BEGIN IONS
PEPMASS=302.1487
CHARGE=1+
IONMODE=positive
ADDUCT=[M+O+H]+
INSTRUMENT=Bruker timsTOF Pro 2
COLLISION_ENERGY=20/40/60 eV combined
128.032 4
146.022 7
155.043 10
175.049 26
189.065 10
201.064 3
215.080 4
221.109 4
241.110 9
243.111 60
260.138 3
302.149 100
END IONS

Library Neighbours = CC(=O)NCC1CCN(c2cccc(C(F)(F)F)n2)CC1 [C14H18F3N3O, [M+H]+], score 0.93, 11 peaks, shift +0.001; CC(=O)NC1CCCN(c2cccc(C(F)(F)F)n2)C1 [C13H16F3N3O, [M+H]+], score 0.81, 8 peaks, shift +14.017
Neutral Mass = 285.1477
Formula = C16H19N3O2
Precursor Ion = C16H20N3O3+
Smiles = CC1CCC(NC(=O)c2cnc3ccccn3c2=O)CC1
